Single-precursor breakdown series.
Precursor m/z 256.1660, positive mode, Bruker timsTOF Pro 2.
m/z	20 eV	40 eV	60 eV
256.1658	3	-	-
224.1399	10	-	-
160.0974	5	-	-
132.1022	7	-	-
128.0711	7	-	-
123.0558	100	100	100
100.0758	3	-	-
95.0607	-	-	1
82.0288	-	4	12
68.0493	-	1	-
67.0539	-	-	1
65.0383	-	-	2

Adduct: [M+H]+
Fragments: 123.0558 C6H7N2O+, 82.0288 C4H4NO+
Formula: C12H21N3O3
Smiles: COCCN(CCOC)C(=O)c1cnn(C)c1C
